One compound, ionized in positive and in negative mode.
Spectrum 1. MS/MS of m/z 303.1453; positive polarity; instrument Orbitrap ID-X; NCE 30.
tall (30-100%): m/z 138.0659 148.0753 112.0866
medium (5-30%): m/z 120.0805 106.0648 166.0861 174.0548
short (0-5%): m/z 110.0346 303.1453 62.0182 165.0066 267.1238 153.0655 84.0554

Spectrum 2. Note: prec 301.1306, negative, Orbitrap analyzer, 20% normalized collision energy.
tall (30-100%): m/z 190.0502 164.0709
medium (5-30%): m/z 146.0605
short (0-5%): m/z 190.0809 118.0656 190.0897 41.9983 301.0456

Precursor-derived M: 302.1380 from 303.1453 as [M+H]+; 302.1379 from 301.1306 as [M-H]-.
{"formula": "C15H18N4O3", "fragments": "from the [M+H]+ precursor, 148.0753 C9H10NO+, 138.0659 C6H8N3O+, 120.0805 C8H10N+, 112.0866 C5H10N3+, 106.0648 C7H8N+", "smiles": "CCn1ccc(NC(=O)Nc2cccc(CCC(=O)O)c2)n1"}
